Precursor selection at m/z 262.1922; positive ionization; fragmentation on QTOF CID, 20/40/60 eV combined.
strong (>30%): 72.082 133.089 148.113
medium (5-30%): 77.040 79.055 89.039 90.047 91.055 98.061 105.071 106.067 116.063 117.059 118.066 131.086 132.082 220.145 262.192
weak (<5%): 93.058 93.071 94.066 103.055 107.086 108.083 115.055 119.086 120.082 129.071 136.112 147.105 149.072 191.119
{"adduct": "[M+H]+", "formula": "C15H23N3O", "groups": "aniline nitrogen, urea, benzene ring, pyrrolidine", "smiles": "CC(C)Nc1cccc(CNC(=O)N2CCCC2)c1", "name": "N-({3-[(propan-2-yl)amino]phenyl}methyl)pyrrolidine-1-carboxamide"}
